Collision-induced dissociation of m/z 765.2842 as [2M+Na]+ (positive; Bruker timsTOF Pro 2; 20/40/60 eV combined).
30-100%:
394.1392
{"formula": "C19H21N3O5"}
